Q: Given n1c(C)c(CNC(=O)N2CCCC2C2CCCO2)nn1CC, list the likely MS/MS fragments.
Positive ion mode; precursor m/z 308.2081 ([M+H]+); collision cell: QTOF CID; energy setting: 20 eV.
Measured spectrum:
142.1232 (100); 168.1024 (73); 140.1076 (64); 308.2086 (61); 124.0875 (16); 124.1126 (6); 265.2026 (3); 123.0810 (2)
CCS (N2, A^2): 173.4
